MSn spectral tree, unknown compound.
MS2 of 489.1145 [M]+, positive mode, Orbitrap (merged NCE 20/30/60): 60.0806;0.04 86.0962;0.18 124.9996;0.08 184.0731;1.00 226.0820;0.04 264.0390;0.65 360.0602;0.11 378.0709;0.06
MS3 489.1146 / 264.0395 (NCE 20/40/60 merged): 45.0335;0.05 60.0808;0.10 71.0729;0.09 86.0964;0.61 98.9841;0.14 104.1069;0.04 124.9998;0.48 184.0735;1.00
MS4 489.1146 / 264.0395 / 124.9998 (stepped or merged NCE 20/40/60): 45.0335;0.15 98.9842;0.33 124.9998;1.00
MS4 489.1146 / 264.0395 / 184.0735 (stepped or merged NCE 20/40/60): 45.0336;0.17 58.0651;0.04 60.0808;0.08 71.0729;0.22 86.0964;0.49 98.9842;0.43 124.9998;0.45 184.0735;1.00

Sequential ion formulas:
C14H27N4O11P2+, minus C9H11N3O4 gives C5H16NO7P2+, minus C3H10NO3P gives C2H6O4P+
C14H27N4O11P2+, minus C9H11N3O4 gives C5H16NO7P2+, minus HO3P gives C5H15NO4P+
Elemental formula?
C14H27N4O11P2+
Identified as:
CDP-choline
What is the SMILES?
C[N+](C)(C)CCOP(=O)(O)OP(=O)(O)OCC1OC(n2ccc(N)nc2=O)C(O)C1O
